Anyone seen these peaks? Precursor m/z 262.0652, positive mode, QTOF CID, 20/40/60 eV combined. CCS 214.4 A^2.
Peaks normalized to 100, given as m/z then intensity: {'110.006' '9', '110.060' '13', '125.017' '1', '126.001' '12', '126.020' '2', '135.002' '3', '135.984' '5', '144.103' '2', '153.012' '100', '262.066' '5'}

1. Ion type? [M+H]+
2. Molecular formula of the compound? C12H11N3O2S
3. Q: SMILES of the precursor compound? c1cc2ncn(Cc3c(C)noc3C)c(=O)c2s1
